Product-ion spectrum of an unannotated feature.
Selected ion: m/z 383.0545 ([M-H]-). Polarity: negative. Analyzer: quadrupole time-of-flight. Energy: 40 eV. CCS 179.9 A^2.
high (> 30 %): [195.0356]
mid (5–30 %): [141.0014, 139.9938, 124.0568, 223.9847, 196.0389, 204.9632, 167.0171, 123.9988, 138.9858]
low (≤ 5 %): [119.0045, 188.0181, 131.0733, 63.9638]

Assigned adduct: [M-H]-. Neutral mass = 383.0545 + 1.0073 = 384.0618 Da.
205 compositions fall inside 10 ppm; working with C16H17FN2O4S2 (+1.0 ppm; RDBE 9).
Fragment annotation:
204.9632 C6H5O4S2-, loss of C10H11FN2
167.0171 C8H7O2S-, loss of C8H9FN2O2S
141.0014 C6H5O2S-, loss of C10H11FN2O2S
139.9938 C6H4O2S-, loss of C10H12FN2O2S
138.9858 C6H3O2S-, loss of C10H13FN2O2S
124.0568 C7H7FN-, loss of C9H9NO4S2
123.9988 C6H4OS-, loss of C10H12FN2O3S
Fragment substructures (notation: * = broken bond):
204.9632 *S(=O)(=O)c1cccc(S(*)(=O)=O)c1
124.0568 *N(C)c1ccccc1F
The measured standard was N3-cyclopropyl-N1-(2-fluorophenyl)-N1-methylbenzene-1,3-disulfonamide (C16H17FN2O4S2), SMILES CN(c1ccccc1F)S(=O)(=O)c1cccc(S(=O)(=O)NC2CC2)c1.
